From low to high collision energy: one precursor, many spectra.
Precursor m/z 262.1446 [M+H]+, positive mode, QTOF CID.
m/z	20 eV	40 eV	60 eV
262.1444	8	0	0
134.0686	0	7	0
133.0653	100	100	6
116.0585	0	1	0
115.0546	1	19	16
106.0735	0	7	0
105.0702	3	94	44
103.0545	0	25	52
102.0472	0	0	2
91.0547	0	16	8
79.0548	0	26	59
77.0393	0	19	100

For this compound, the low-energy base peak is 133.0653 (C9H9O+) and the high-energy base peak is 77.0393 (C6H5+).
Q: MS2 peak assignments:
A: 133.0653 C9H9O+, 115.0546 C9H7+, 105.0702 C8H9+, 103.0545 C8H7+, 91.0547 C7H7+, 79.0548 C6H7+, 77.0393 C6H5+
Q: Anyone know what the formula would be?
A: C15H19NO3
Q: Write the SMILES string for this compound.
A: CCc1ccccc1C(=O)N(CC(=O)O)CC1CC1
